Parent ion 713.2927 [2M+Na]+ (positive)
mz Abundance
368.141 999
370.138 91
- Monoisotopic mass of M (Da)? 345.1511
- Elemental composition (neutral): C18H23N3O2S
- MS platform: Bruker timsTOF Pro 2
- Energy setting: 20 eV
- CCS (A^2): 262.6
